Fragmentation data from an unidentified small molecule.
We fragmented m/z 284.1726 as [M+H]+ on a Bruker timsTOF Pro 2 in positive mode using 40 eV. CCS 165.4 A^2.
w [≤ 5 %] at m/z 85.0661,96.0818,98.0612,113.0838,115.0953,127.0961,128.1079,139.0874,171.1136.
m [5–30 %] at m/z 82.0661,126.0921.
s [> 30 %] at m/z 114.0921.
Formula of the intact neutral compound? C12H21N5O3
Putative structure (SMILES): COCC1(C(N)=O)CCCN1Cc1nc(N(C)C)no1
